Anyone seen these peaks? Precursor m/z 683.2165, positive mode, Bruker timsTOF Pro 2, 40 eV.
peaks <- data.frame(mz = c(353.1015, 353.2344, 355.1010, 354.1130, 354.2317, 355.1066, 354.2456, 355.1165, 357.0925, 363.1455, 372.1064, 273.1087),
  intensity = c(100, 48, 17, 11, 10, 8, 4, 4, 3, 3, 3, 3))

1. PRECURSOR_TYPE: [2M+Na]+
2. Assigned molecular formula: C18H19ClN2O2
